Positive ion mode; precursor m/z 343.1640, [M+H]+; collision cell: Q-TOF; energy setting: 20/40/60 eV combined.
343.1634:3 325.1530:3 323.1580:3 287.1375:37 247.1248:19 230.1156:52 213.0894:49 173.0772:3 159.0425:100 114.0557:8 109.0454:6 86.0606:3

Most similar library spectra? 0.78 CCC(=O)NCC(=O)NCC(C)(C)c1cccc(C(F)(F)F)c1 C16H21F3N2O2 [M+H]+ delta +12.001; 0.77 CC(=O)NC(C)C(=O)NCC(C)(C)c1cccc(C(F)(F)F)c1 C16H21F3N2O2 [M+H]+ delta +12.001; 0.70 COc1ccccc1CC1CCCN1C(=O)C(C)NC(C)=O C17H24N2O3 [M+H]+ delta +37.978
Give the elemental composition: C17H21F3N2O2
Annotated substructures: amide, benzene ring, trifluoromethyl
Structure, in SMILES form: CCC(=O)NCC(=O)NCC1(c2cccc(C(F)(F)F)c2)CCC1
